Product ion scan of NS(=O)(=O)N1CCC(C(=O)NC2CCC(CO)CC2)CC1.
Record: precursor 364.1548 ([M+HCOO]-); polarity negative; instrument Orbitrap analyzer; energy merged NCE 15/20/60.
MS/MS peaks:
44.9977 , 82
77.9649 , 330
94.9915 , 30
127.0871 , 252
221.1652 , 128
239.1757 , 190
318.1492 , 1000
